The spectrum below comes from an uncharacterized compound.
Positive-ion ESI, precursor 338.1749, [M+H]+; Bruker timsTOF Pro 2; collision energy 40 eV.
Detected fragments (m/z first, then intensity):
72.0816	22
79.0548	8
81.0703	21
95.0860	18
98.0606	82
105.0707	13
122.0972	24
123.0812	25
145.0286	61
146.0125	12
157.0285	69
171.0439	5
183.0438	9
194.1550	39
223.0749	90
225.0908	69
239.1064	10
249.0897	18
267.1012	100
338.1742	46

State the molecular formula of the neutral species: C16H24ClN5O. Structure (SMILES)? c1nc(N)c(Cl)c(N2CCCC(CC(=O)N3CCCC3)CC2)n1.
